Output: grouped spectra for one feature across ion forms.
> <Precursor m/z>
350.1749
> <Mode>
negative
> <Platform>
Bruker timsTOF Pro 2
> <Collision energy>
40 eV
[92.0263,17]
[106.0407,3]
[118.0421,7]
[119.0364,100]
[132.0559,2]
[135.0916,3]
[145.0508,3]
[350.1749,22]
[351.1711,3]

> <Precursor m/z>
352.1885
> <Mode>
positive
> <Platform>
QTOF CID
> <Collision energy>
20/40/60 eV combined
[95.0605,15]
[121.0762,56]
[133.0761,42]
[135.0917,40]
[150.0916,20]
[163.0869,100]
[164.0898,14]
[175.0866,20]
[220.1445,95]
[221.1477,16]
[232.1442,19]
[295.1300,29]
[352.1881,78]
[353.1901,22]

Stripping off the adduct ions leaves 351.1822 from 350.1749 as [M-H]-, 351.1812 from 352.1885 as [M+H]+.
Formula: C18H21N7O
Fragments: from the [M-H]- precursor, 135.0916 C8H11N2-, 119.0364 C5H3N4-, 118.0421 C6H4N3-, 92.0263 C4H2N3-
Smiles: N(CC1CCC(=O)N(C2CC2)C1c1nccn1C)c1nccc(C#N)n1
